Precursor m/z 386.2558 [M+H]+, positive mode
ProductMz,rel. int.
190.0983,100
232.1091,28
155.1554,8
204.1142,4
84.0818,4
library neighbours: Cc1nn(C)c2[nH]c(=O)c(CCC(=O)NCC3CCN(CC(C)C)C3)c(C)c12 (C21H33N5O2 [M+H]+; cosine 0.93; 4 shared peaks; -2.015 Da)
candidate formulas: C21H31N5O2 (+1.9 ppm), C16H29F2N9 (-7.5 ppm), C14H36N5O5P (+8.1 ppm); 31 CHNOPSFCl formulas within 10 ppm
formula: C21H31N5O2
precursor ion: C21H32N5O2+
fragments: 232.1091 C12H14N3O2+, 204.1142 C11H14N3O+, 190.0983 C10H12N3O+, 155.1554 C9H19N2+, 84.0818 C5H10N+
smiles: Cc1nn(C)c2[nH]c(=O)c(CCC(=O)N3CCC(CN4CCCC4)C3)c(C)c12
instrument: Bruker timsTOF Pro 2
collision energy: 40 eV
ccs: 196.1
